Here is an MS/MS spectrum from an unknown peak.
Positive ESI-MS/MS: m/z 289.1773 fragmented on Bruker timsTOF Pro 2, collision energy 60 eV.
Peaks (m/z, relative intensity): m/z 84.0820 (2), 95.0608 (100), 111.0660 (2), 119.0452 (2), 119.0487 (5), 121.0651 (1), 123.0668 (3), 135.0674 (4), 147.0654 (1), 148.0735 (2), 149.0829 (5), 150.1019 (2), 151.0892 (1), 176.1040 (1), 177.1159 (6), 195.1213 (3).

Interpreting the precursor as [M+H]+ gives M = 289.1773 - 1.0073, i.e. 288.1700 Da.
15 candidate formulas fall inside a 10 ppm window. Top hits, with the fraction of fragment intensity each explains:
C14H20N6O +0.6 ppm, 96%
C11H21FN6O2 -3.4 ppm, 91%
C12H25N4O2P -5.2 ppm, 86%
C13H24N2O5 +5.2 ppm, 82%
C14H25FN2OS +9.9 ppm, 93%
Fragment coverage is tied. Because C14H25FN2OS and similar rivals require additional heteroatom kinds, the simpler C14H20N6O is chosen (+0.6 ppm; RDBE 8).
So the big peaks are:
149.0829 C7H9N4+, loss of C7H12N2O
135.0674 C6H7N4+, loss of C8H14N2O
95.0608 C5H7N2+, loss of C9H14N4O
Substructures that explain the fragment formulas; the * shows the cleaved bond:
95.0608 *Cc1cnn(C)c1
On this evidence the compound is [1-(6-{[(1-methyl-1H-pyrazol-4-yl)methyl]amino}pyrimidin-4-yl)pyrrolidin-2-yl]methanol (C14H20N6O), SMILES Cn1cc(CNc2cc(N3CCCC3CO)ncn2)cn1.
